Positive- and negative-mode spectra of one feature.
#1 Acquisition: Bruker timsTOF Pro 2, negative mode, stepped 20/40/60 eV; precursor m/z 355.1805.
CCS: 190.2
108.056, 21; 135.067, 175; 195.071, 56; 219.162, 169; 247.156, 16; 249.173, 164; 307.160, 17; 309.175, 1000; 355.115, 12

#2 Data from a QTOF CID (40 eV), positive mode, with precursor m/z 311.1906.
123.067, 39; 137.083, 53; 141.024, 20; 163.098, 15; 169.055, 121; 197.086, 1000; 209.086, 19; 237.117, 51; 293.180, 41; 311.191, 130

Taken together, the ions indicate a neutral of 310.1823 from 355.1805 as [M+HCOO]-; 310.1833 from 311.1906 as [M+H]+.
Question: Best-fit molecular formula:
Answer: C15H26N4OS
Question: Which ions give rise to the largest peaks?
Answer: from the [M+H]+ precursor, 293.180 C15H25N4S+, 237.117 C11H17N4S+, 197.086 C8H13N4S+, 169.055 C6H9N4S+, 137.083 C6H9N4+
Question: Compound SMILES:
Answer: CC(C)(C)CC(CO)Nc1cc(N2CCSCC2)ncn1
